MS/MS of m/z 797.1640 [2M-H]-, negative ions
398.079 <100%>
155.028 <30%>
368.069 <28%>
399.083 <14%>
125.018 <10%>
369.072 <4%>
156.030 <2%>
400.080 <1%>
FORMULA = C17H16F3N3O3S
FRAGMENTS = 155.028 C6H7N2OS-; 125.018 C5H5N2S-
SMILES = O=C(Nc1nc2c(s1)COCC2)NC1(c2cccc(OC(F)(F)F)c2)CC1
INSTRUMENT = Bruker timsTOF Pro 2
COLLISION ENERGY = 40 eV
CCS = 276.6
